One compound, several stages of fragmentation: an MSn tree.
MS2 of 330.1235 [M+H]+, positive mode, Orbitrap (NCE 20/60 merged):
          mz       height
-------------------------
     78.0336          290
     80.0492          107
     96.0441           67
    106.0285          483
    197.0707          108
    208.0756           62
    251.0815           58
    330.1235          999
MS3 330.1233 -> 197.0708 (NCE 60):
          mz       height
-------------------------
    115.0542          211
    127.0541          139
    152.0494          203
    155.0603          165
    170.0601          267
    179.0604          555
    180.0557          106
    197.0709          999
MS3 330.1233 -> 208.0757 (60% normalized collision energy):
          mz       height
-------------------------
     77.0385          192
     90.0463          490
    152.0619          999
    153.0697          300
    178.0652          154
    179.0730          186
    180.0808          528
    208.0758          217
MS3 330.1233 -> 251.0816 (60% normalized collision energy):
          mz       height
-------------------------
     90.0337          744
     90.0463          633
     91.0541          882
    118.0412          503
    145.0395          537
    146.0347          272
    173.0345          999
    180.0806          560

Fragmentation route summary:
C20H16N3O2+ -(C8H7NO)-> C12H9N2O+
C20H16N3O2+ -(C6H6N2O)-> C14H10NO+
C20H16N3O2+ -(C5H5N)-> C15H11N2O2+
Formula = C20H15N3O2
Smiles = O=C(Nc1ccc(N2Cc3ccccc3C2=O)cc1)c1cccnc1
